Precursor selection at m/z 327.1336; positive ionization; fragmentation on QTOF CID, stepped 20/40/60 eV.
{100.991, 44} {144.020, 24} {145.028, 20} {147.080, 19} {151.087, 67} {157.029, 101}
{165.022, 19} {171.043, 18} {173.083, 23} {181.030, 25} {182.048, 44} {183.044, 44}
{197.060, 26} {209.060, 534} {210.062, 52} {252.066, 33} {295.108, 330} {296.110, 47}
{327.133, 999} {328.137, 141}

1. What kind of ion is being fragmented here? [M+H]+
2. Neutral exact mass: 326.1258
3. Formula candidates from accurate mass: C10H19F5N2O4 (-0.5 ppm), C13H19ClN6O2 (+1.6 ppm), C11H15FN8O3 (+3.7 ppm), C13H21F3N2O2S (-3.9 ppm), C12H23ClN2O6 (+5.7 ppm); 57 CHNOPSFCl formulas within 10 ppm
4. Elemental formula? C13H19ClN6O2
5. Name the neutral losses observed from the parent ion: CH4O (methanol) to 295.108
6. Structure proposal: C12CCN(c3ncnc(N)c3Cl)CC1NC(=O)N2CCOC
